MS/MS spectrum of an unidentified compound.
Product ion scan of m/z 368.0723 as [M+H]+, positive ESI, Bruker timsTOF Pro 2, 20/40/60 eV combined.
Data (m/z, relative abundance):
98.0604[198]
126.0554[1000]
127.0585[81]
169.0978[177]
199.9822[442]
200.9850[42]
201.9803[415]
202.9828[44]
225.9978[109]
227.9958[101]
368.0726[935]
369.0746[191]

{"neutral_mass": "367.0644", "precursor_ion": "C14H19BrN5O2+", "fragments": "199.9822 C6H7BrN3+; 126.0554 C6H8NO2+; 98.0604 C5H8NO+", "formula": "C14H18BrN5O2", "rdbe": "8", "groups": "imide; tertiary amine; piperazine; pyrimidine; aryl bromide", "smiles": "O=C1CCC(=O)N1CCN1CCN(c2ncc(Br)cn2)CC1"}
